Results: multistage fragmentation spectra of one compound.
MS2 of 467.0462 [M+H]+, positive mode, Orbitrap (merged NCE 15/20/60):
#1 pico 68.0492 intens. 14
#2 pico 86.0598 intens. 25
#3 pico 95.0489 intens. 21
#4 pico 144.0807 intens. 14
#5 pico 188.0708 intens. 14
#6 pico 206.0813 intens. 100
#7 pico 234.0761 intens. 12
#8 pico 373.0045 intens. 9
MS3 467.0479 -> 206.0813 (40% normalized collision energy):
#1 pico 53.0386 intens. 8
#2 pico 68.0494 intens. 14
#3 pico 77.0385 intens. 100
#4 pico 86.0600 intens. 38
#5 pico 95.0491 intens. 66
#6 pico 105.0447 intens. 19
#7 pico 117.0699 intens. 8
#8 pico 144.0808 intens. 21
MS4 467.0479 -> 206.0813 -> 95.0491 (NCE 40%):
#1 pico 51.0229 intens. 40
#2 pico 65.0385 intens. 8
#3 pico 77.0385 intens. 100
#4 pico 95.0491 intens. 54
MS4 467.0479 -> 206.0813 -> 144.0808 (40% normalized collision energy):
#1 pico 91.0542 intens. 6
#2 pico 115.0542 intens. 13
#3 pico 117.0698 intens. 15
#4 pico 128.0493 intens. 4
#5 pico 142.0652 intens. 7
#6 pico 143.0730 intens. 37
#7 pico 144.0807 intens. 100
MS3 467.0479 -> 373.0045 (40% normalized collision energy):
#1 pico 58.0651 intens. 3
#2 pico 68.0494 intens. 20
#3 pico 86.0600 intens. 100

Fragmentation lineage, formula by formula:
C19H20IN2O4+ -(C8H8INO)-> C11H12NO3+ -(C5H5NO2)-> C6H7O+
C19H20IN2O4+ -(C8H8INO)-> C11H12NO3+ -(CH2O3)-> C10H10N+
C19H20IN2O4+ -(C6H6O)-> C13H14IN2O3+
formula	C19H19IN2O4
smiles	C1(O)CC(C(=O)Nc2ccc(I)cc2C)N(C(=O)Oc2ccccc2)C1
name	phenyl 4-hydroxy-2-[(4-iodo-2-methylphenyl)carbamoyl]pyrrolidine-1-carboxylate
